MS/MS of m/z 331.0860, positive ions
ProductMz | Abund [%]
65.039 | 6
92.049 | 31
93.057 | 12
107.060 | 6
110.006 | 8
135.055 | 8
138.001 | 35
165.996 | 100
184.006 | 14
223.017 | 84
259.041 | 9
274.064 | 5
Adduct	[M+H]+
Formula	C15H14N4O3S
Smiles	Cn1c(=O)c2cc(C(=O)NCc3cccnc3)sc2n(C)c1=O
Instrument	Orbitrap ID-X
Collision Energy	NCE 60%
